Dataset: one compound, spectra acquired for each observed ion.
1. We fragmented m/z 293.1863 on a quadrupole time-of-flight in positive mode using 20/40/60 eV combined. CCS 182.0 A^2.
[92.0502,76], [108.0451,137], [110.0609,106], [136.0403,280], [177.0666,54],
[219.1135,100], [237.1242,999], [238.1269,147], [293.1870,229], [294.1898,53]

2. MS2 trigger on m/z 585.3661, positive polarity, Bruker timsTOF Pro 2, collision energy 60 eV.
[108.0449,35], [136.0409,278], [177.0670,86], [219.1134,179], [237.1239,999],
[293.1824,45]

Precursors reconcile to 292.1790 from 293.1863 as [M+H]+; 292.1794 from 585.3661 as [2M+H]+.
1. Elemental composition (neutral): C16H24N2O3
2. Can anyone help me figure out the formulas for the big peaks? from the [M+H]+ precursor, 237.1242 C12H17N2O3+; 219.1135 C12H15N2O2+; 136.0403 C7H6NO2+; 110.0609 C6H8NO+; 108.0451 C6H6NO+
3. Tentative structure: Cc1cc(C(=O)N2CCC(OC(C)(C)C)CC2)cc(O)n1
4. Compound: 4-[4-(tert-butoxy)piperidine-1-carbonyl]-6-methylpyridin-2-ol
